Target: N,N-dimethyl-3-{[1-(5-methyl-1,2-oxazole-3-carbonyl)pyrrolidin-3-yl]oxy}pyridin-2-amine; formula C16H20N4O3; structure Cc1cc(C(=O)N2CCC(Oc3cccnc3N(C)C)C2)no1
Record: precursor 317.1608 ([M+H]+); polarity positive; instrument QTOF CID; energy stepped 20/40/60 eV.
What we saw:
Big peaks: [139.087 [C7H11N2O+] 317.162 [C16H21N4O3+]]
Mid-size peaks: [96.045 [C5H6NO+] 110.024 [C5H4NO2+] 124.064 [C6H8N2O+] 179.082 [C9H11N2O2+]]
Small peaks: [123.056 [C6H7N2O+] 137.071 [C7H9N2O+]]
CCS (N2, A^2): 166.2
